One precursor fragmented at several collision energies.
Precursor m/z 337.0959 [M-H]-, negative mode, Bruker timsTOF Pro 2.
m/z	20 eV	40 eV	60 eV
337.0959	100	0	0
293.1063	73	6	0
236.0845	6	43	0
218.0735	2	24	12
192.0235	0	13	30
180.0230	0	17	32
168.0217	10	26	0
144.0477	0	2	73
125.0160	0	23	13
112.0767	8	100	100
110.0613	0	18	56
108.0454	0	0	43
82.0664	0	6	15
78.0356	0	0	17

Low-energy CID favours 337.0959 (C16H18ClN2O4-), whereas high-energy CID favours 112.0767 (C6H10NO-).
- Main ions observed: 293.1063 C15H18ClN2O2-; 236.0845 C13H15ClNO-; 218.0735 C13H13ClN-; 192.0235 C10H7ClNO-; 180.0230 C9H7ClNO-; 168.0217 C8H7ClNO-; 144.0477 C9H6NO-; 125.0160 C7H6Cl-
- Which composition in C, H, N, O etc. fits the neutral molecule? C16H19ClN2O4
- Which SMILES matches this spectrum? CNC(=O)C1CCC(C(=O)O)N(C(=O)c2cccc(Cl)c2C)C1
